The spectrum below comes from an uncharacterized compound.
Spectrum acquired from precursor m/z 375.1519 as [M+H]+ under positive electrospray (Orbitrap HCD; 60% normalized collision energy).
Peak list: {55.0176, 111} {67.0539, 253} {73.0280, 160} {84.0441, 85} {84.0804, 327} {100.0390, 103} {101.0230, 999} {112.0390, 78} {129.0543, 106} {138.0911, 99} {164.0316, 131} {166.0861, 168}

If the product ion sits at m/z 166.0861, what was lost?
C8H10F3NO2
Anything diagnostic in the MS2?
84.0804 = tetrahydropyridinium (piperidine type)
Best-fit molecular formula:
C17H21F3N2O4
Total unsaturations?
7
Candidate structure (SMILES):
CCOC(=O)CCC(=O)N1CCC(Oc2ccc(C(F)(F)F)cn2)CC1
